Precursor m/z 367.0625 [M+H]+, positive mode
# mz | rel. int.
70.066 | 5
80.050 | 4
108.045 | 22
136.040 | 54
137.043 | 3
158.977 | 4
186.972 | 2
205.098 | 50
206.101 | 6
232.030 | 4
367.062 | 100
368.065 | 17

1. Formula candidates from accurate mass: C17H16Cl2N2O3 (+3.9 ppm), C14H4F2N10O (+4.0 ppm), C21H10N4OS (-6.3 ppm); 165 CHNOPSFCl formulas within 10 ppm
2. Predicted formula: C17H16Cl2N2O3
3. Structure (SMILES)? O=C(c1cc(C2CC2)no1)N1CCC(Oc2ccc(Cl)c(Cl)c2)C1
4. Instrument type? Bruker timsTOF Pro 2
5. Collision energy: 20/40/60 eV combined
6. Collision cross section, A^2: 191.0
